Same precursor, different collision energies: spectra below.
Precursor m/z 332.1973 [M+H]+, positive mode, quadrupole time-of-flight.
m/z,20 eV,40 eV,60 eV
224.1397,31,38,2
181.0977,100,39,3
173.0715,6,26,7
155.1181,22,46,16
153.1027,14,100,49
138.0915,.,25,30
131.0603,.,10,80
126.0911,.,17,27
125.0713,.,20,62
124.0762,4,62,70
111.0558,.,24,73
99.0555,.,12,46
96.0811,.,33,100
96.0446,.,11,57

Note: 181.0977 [C9H13N2O2+] is the top peak at low CE, replaced by 96.0811 [C6H10N+] once the energy is high.
1. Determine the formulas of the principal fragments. 224.1397 C11H18N3O2+; 181.0977 C9H13N2O2+; 173.0715 C10H9N2O+; 155.1181 C8H15N2O+; 153.1027 C8H13N2O+; 138.0915 C8H12NO+; 131.0603 C8H7N2+; 126.0911 C7H12NO+
2. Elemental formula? C18H25N3O3
3. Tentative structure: Cc1cccc(OCCNC(=O)N2CCCC3C(=O)N(C)CC32)c1
